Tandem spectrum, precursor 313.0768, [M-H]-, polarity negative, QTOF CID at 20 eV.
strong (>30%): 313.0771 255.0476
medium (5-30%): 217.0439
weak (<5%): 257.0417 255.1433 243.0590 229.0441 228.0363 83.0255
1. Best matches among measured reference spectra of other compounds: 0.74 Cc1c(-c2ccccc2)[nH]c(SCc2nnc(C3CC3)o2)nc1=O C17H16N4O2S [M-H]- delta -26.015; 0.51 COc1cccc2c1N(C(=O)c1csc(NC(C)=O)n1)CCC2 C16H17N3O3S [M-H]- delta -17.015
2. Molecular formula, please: C15H14N4O2S
3. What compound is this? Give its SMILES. Cc1nnc(CSc2nc(=O)c(C)c(-c3ccccc3)[nH]2)o1
4. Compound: 5-methyl-2-{[(5-methyl-1,3,4-oxadiazol-2-yl)methyl]sulfanyl}-6-phenyl-1,4-dihydropyrimidin-4-one
